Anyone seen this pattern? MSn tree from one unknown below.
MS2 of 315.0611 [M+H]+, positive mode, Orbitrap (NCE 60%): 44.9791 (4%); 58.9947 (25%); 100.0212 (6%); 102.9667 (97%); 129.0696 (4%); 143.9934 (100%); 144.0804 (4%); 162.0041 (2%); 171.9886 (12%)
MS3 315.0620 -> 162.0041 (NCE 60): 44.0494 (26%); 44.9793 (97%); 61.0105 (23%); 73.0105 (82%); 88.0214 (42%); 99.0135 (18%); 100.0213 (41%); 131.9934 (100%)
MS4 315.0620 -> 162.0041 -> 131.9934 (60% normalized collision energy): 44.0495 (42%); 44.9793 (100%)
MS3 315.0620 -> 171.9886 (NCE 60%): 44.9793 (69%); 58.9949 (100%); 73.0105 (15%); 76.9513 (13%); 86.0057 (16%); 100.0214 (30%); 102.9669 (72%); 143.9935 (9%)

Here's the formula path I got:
C16H15N2OS2+ -(C10H9N)-> C6H6NOS2+
Give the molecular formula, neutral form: C16H14N2OS2
Tentative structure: Cc1csc(SCC(=O)Nc2ccc3ccccc3c2)n1
